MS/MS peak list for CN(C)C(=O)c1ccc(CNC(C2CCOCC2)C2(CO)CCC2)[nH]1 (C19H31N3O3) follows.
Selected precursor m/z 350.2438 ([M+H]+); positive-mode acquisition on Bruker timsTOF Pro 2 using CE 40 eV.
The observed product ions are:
Ion m/z	Rel. Int. %	annotation
79.054	6	C6H7+
80.050	4	C5H6N+
81.070	7	C6H9+
83.049	12	C5H7O+
91.054	7	C7H7+
93.071	7	C7H9+
105.070	6	C8H9+
106.029	33	C6H4NO+
107.086	4	C8H11+
108.045	8	C6H6NO+
119.086	9	C9H11+
121.101	15	C9H13+
123.092	8	C7H11N2+
147.118	5	C11H15+
151.087	100	C8H11N2O+
200.164	8	C11H22NO2+
